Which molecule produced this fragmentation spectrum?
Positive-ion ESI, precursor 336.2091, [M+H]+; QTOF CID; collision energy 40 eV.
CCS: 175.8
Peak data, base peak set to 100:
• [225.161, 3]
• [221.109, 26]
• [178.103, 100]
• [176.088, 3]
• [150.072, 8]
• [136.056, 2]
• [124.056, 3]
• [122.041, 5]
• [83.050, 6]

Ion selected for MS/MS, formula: C18H27FN3O2+
m/z 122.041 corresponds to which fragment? C7H5FN+
To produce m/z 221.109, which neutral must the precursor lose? C6H13NO
Elemental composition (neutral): C18H26FN3O2
Sum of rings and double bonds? 7
Functional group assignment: aniline nitrogen, urea, benzene ring, piperidine, aryl fluoride
Annotated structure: CN(CC1CCOC1)C(=O)NC1CCCN(c2ccccc2F)C1
